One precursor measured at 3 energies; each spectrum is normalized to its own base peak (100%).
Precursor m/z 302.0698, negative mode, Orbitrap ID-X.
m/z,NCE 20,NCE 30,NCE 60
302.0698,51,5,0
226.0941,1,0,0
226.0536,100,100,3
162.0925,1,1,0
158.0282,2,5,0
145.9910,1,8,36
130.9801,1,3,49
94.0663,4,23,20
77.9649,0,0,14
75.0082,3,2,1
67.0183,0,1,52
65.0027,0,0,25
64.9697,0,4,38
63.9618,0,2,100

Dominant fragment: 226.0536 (C10H12NO3S-) at low energy, 63.9618 (O2S-) at high energy.
Question: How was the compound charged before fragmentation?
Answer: [M-H]-
Question: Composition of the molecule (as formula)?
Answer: C12H17NO6S
Question: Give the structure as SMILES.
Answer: COCC1(C(=O)O)CCN(S(=O)(=O)c2ccoc2)CC1
